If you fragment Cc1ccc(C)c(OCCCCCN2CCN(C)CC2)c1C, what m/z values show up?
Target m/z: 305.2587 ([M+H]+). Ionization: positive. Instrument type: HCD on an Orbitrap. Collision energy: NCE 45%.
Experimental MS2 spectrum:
<peaks>
mz[113.1068]=100
mz[169.1695]=35
mz[112.1116]=32
mz[70.0647]=31
mz[305.2588]=25
mz[69.0695]=17
mz[149.0956]=13
mz[58.0648]=10
mz[101.1068]=8
mz[137.0956]=8
mz[98.0834]=5
mz[85.0756]=4
</peaks>
